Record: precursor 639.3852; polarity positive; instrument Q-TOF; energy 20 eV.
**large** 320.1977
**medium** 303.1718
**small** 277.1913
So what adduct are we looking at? [2M+H]+. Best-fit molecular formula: C17H25N3O3. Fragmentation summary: 320.1977 C17H26N3O3+, 303.1718 C17H23N2O3+. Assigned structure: COc1cccc(CC2CCN(C(=O)CCNC(N)=O)CC2)c1.
